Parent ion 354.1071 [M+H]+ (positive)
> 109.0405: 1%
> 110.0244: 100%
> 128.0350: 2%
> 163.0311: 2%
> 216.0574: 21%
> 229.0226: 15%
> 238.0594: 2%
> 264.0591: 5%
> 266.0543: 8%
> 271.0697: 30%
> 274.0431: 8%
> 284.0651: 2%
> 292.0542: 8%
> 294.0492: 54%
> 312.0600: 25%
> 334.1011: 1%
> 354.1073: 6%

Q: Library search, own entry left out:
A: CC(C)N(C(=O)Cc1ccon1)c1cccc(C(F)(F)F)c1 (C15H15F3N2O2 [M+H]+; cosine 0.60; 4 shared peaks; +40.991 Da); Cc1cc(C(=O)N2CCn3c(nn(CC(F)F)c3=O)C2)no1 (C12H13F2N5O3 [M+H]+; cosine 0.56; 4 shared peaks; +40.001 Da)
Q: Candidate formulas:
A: C13H16ClN7O3 (-1.4 ppm), C16H14F3N3O3 (+3.1 ppm), C14H11N9O3 (+3.8 ppm), C17H21FNO2PS (-4.6 ppm); 97 CHNOPSFCl formulas within 10 ppm
Q: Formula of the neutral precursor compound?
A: C16H14F3N3O3
Q: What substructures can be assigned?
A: benzene ring; trifluoromethyl
Q: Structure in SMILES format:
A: Cc1cc(-c2nc(-c3ccc(OC(C)C)cc3C(F)(F)F)no2)no1
Q: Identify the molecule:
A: 5-(5-methyl-1,2-oxazol-3-yl)-3-[4-(propan-2-yloxy)-2-(trifluoromethyl)phenyl]-1,2,4-oxadiazole
Q: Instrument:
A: Bruker timsTOF Pro 2
Q: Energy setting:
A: 20 eV
Q: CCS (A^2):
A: 178.2
